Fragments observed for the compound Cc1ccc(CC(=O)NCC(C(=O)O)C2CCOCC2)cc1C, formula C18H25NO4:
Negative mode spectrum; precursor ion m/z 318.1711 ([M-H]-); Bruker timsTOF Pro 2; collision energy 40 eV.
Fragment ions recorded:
m/z=172.0982; y=1.00 / m/z=143.0709; y=0.07
